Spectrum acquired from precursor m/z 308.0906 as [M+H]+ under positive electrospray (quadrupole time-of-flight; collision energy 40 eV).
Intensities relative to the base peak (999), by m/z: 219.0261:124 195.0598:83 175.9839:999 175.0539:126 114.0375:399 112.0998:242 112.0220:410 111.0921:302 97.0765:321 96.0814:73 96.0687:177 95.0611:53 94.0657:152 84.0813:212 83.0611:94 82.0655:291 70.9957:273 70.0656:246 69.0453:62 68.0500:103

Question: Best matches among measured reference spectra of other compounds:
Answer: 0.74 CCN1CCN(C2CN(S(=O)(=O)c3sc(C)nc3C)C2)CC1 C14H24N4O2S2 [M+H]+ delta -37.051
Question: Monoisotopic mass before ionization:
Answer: 307.0824
Question: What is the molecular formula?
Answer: C11H18FN3O2S2
Question: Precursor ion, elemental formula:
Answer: C11H19FN3O2S2+
Question: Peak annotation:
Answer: 175.9839 C5H6NO2S2+; 114.0375 C5H8NS+; 112.0220 C5H6NS+
Question: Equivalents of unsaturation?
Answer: 4
Question: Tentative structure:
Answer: Cc1nc(C)c(S(=O)(=O)N2CCNCC(C)(F)C2)s1
